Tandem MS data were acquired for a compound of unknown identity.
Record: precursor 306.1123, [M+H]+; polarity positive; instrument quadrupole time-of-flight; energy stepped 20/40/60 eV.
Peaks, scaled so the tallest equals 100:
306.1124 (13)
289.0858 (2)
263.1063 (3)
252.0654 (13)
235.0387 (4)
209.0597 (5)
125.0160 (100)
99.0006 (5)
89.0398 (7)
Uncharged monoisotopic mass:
305.1043
Formula, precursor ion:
C14H17ClN5O+
Main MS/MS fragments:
252.0654 C10H11ClN5O+, 235.0387 C10H8ClN4O+, 209.0597 C9H10ClN4+, 125.0160 C7H6Cl+, 89.0398 C7H5+
Calculated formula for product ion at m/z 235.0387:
C10H8ClN4O+
If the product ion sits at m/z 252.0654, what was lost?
C4H6
Are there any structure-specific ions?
125.0160 = chlorobenzyl
Which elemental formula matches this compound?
C14H16ClN5O
Sum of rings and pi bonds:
9
functional_groups:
urea; benzene ring; aryl chloride
2D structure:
O=C(NCC1CC1)Nc1ncn(Cc2ccc(Cl)cc2)n1
Putative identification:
1-{1-[(4-chlorophenyl)methyl]-1H-1,2,4-triazol-3-yl}-3-(cyclopropylmethyl)urea
